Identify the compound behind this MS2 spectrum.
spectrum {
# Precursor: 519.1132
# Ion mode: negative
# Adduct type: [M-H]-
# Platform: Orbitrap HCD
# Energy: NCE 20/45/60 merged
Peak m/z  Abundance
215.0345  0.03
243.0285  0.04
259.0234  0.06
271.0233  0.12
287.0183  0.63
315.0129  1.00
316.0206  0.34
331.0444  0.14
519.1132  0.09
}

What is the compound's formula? C24H24O13. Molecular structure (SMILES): COc1c(O)cc(-c2oc3cc(O)cc(O)c3c(=O)c2OC2OC(C)C(OC(C)=O)C(O)C2O)cc1O.
